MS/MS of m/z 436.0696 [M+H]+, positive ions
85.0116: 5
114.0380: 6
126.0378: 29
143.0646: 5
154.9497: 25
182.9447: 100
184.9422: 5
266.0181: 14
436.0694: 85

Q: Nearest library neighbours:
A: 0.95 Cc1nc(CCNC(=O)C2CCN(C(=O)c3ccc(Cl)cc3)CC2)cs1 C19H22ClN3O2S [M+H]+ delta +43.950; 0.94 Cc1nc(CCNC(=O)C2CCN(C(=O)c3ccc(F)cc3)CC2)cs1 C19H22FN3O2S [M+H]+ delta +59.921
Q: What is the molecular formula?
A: C19H22BrN3O2S
Q: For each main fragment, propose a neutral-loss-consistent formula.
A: 182.9447 C7H4BrO+; 154.9497 C6H4Br+; 126.0378 C6H8NS+
Q: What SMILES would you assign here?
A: Cc1nc(CCNC(=O)C2CCN(C(=O)c3ccc(Br)cc3)CC2)cs1
Q: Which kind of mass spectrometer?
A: Bruker timsTOF Pro 2
Q: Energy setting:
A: 20/40/60 eV combined
Q: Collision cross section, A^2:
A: 188.2
